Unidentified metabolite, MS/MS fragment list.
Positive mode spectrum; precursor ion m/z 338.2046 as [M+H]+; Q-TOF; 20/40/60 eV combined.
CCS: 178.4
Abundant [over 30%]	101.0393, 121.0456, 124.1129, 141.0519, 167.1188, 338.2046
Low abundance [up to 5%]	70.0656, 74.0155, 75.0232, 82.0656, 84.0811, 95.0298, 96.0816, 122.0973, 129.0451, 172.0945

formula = C18H25F2N3O
smiles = CC(c1cc(F)ccc1F)N(C)C(=O)NC1CCN(C2CC2)CC1
